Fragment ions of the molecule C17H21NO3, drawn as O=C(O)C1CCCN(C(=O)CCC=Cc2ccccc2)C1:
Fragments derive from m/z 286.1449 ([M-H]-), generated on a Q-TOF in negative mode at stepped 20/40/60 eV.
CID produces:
128.0718:100[C6H10NO2-] 131.0867:6[C10H11-] 242.1547:15[C16H20NO-] 286.1453:58[C17H20NO3-]
